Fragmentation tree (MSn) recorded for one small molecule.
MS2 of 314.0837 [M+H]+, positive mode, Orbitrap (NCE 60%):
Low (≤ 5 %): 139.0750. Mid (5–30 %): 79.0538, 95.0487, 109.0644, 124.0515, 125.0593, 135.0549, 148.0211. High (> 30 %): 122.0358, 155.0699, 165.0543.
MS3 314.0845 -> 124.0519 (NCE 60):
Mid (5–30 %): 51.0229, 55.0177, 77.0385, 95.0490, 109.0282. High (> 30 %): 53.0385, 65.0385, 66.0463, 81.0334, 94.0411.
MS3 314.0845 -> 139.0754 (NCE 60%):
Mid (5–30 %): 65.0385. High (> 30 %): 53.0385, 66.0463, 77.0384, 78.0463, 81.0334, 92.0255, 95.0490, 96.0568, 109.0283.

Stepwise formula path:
C17H16NO3S+ -(C10H8NOS)-> C7H8O2+
C17H16NO3S+ -(C9H5NOS)-> C8H11O2+
Formula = C17H15NO3S
Smiles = COc1cc(OC)cc(C(=O)Nc2ccc3sccc3c2)c1
Name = N-(1-benzothiophen-5-yl)-3,5-dimethoxybenzamide
